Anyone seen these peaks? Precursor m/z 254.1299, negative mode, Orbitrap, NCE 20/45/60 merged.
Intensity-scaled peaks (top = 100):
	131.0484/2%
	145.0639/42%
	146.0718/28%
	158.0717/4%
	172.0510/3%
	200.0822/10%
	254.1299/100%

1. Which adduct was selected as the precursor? [M-H]-
2. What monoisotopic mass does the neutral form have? 255.1372
3. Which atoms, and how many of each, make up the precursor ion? C15H16N3O-
4. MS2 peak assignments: 200.0822 C11H10N3O-; 172.0510 C9H6N3O-; 158.0717 C9H8N3-; 146.0718 C8H8N3-; 145.0639 C8H7N3-
5. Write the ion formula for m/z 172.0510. C9H6N3O-
6. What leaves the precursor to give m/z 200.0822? C4H6
7. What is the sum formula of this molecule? C15H17N3O
8. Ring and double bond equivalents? 9
9. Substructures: amide; benzene ring; imidazole
10. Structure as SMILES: Cc1nc2ccc(NC(=O)C3CC4CC4C3)cc2[nH]1
